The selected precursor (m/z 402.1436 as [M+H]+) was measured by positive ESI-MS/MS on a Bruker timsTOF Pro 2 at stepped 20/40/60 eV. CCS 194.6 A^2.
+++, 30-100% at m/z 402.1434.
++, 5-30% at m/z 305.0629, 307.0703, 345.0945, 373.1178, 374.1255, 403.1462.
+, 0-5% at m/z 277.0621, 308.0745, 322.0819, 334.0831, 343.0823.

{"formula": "C21H18F3N3O2", "smiles": "Cc1noc2nc(-c3cccc(C(F)(F)F)c3)cc(C(=O)N3CCCC4CC43)c12"}
